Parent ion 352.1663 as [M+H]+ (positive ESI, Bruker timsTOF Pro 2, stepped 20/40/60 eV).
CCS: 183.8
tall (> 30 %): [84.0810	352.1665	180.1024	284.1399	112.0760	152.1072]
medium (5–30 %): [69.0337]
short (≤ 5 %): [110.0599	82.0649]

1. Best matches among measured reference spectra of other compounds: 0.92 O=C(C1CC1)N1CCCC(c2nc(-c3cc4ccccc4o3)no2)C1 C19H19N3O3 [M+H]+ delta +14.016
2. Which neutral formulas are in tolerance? C20H21N3O3 (+2.1 ppm), C17H28ClF2NS (-2.5 ppm), C15H27FNO5P (-5.9 ppm); 51 CHNOPSFCl formulas within 10 ppm
3. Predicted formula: C20H21N3O3
4. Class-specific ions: 84.0810 = tetrahydropyridinium (piperidine type)
5. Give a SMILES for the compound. C#CCOc1cccc(-c2noc(C3CCCN(C(=O)C4CC4)C3)n2)c1
